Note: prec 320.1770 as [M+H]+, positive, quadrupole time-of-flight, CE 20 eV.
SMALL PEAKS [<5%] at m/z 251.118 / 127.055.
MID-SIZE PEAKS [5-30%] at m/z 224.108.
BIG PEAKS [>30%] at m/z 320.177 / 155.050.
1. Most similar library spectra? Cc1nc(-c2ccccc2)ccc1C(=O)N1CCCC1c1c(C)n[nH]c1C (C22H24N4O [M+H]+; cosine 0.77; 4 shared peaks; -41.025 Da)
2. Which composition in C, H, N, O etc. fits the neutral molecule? C20H21N3O
3. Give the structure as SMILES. Cc1n[nH]c(C)c1C1CCCN1C(=O)c1cccc2ccccc12
